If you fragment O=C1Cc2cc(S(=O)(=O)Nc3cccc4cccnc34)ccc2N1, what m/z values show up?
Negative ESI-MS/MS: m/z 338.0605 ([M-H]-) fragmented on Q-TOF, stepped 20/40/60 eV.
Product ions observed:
131.0377 [100] = C8H5NO-; 132.0451 [42] = C8H6NO-; 147.0328 [40]; 194.9998 [22]; 338.0608 [55] = C17H12N3O3S-
CCS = 175.4
